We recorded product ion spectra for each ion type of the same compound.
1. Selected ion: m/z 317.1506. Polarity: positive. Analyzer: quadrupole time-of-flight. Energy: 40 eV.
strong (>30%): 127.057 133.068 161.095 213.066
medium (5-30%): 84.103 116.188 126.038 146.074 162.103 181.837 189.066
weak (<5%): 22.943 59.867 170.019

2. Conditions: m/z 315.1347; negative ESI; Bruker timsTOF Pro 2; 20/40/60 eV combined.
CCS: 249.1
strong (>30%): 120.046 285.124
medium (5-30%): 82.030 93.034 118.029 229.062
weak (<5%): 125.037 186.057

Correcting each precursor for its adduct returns 316.1433 from 317.1506 as [M+H]+, 316.1420 from 315.1347 as [M-H]-.
- What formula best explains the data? C17H20N2O4
- Determine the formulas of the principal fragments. from the [M+H]+ precursor, 146.074 C10H10O+; 133.068 C9H9O+; 127.057 C10H7+
- Report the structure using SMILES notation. Cc1onc(CO)c1C(=O)NC1CC(C)(C)Oc2ccccc21
